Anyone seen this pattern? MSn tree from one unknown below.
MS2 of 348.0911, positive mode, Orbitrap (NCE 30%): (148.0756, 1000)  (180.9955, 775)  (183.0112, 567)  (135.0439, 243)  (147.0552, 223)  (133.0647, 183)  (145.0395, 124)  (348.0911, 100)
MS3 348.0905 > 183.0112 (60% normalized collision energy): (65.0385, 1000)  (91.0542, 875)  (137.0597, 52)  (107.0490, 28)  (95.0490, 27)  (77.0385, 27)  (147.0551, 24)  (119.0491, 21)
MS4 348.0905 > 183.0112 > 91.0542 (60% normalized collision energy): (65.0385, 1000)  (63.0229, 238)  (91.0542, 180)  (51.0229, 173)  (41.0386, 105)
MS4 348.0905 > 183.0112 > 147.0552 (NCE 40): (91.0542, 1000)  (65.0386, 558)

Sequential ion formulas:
C17H18NO5S+ -(C9H11NO2)-> C8H7O3S+ -(CO3S)-> C7H7+
ADDUCT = [M+H]+
FORMULA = C17H17NO5S
NAME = 3-[2-(2,3-dihydro-1-benzofuran-5-sulfonamido)ethyl]benzoic acid
SMILES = O=C(O)c1cccc(CCNS(=O)(=O)c2ccc3c(c2)CCO3)c1
